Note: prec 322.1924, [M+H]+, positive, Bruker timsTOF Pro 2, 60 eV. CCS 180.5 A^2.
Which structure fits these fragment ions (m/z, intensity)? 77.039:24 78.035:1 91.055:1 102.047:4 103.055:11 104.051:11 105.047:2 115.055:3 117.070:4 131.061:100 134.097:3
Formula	C20H23N3O
Smiles	CC1COC(c2ccccc2)C(C)N1Cc1ccc2cn[nH]c2c1
Name	6-[(3,5-dimethyl-2-phenylmorpholin-4-yl)methyl]-1H-indazole
